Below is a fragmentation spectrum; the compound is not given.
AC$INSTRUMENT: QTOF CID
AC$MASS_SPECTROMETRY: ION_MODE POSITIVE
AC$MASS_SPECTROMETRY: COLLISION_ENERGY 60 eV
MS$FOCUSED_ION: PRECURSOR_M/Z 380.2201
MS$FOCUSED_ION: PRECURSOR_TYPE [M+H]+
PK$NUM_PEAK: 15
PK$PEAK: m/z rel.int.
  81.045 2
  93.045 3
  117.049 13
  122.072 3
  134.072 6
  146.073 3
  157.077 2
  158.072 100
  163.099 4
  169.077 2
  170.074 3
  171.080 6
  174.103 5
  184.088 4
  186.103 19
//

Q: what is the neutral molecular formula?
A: C20H25N7O
Q: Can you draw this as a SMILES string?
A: Cc1cc(NC2CCN(c3nc(C(=O)N(C)C)nc(C)c3C)C2)ncc1C#N
